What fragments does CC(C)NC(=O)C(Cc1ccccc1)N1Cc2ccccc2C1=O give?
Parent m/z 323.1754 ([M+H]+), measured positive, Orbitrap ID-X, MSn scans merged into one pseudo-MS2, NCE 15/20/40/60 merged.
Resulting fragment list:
mass/charge & Int. \\
51.023 & 4 \\
65.038 & 5 \\
77.038 & 5 \\
89.038 & 5 \\
91.054 & 27 \\
103.054 & 18 \\
105.070 & 14 \\
119.049 & 3 \\
130.065 & 9 \\
134.060 & 12 \\
158.060 & 9 \\
191.085 & 3 \\
218.096 & 7 \\
236.107 & 100 \\
264.101 & 31 \\
323.175 & 10 \\
